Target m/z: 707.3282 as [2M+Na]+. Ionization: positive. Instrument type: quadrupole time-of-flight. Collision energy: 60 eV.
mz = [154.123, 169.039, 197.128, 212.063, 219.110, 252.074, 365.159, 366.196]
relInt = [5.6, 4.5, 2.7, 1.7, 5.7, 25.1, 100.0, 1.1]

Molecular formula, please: C18H22N4O3. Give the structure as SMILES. O=C(NCC1CCN1C1CCOCC1)c1nnc(-c2ccccc2)o1.
